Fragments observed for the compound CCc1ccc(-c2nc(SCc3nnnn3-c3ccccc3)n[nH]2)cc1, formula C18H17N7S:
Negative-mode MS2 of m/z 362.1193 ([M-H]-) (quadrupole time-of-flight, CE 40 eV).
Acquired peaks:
[81.976]=7
[117.046]=65
[130.066]=7
[155.050]=5 C9H5N3-
[160.023]=7
[172.089]=12 C10H10N3-
[175.046]=48
[187.045]=8
[188.053]=4
[203.053]=100 C10H9N3S-
[204.060]=59 C10H10N3S-
[215.052]=20
[216.061]=30 C11H10N3S-
[241.057]=5
[242.064]=77
[319.103]=42
Collision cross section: 184.8
